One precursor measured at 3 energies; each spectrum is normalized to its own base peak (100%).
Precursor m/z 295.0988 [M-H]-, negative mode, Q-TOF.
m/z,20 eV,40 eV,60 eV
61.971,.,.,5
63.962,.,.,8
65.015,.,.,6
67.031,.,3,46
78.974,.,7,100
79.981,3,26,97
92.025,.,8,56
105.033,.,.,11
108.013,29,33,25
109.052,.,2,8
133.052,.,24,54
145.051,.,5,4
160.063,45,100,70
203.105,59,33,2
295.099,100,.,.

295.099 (C11H15N6O2S-) dominates at low energy and 78.974 (HNO2S-) at high energy.
fragments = 203.105 C9H11N6-, 160.063 C7H6N5-, 133.052 C6H5N4-, 108.013 C2H6NO2S-, 92.025 C4H2N3-, 79.981 H2NO2S-, 78.974 HNO2S-, 67.031 C3H3N2-
formula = C11H16N6O2S
smiles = CCS(=O)(=O)NCCNc1cncc(-n2cccn2)n1
